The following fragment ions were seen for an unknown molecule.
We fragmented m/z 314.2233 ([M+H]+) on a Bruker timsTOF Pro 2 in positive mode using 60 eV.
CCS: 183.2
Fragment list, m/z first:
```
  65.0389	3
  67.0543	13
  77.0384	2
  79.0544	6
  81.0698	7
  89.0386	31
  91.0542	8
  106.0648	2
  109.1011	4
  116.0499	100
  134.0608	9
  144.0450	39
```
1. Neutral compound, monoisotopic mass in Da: 313.2154
2. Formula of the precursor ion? C19H28N3O+
3. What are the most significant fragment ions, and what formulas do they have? 144.0450 C9H6NO+, 134.0608 C8H8NO+, 116.0499 C8H6N+, 91.0542 C7H7+, 89.0386 C7H5+, 81.0698 C6H9+, 79.0544 C6H7+, 67.0543 C5H7+
4. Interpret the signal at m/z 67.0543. C5H7+
5. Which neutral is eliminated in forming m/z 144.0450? C10H22N2
6. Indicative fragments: 91.0542 = benzyl/tropylium
7. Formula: C19H27N3O
8. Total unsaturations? 8
9. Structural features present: amide, tertiary amine, nitrile, benzene ring
10. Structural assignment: CN(C)C1(CNC(=O)c2cccc(CC#N)c2)CCCCCC1
